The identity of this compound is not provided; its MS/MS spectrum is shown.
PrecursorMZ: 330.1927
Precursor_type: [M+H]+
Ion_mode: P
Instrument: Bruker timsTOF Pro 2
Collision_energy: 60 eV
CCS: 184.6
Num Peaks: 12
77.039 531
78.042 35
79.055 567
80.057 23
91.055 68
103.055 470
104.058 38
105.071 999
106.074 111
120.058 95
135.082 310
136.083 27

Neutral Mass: 329.1852
Formula: C17H23N5O2
Rdbe: 9
Groups: amide; methoxy; secondary amine; benzene ring; piperidine
Smiles: C1CNCCC1n1cc(C(=O)NC(C)c2ccccc2OC)nn1
